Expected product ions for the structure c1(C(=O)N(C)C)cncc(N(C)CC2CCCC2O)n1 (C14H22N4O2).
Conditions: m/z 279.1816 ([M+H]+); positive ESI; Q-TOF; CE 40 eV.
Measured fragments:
107.0737:342,
120.0813:384,
122.0718:361 [C6H8N3+],
134.0969:655,
147.0920:400 [C9H11N2+],
165.1037:496,
166.1103:509,
193.1091:1000 [C9H13N4O+]
